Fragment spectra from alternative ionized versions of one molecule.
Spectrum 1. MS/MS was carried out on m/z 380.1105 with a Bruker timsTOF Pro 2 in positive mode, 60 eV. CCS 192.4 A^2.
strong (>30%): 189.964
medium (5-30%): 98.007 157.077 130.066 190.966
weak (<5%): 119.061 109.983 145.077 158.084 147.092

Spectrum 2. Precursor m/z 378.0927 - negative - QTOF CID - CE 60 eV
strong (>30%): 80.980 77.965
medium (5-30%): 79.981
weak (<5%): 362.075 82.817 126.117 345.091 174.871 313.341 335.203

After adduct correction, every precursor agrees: 379.1032 from 380.1105 as [M+H]+; 379.1000 from 378.0927 as [M-H]-.
FORMULA: C17H21N3O3S2
FRAGMENTS: from the [M+H]+ precursor, 189.964 C5H4NO3S2+, 157.077 C10H9N2+, 130.066 C9H8N+, 119.061 C7H7N2+, 98.007 C4H4NS+
SMILES: NS(=O)(=O)c1cc(C(=O)Nc2ccccc2N2CCCCCC2)cs1
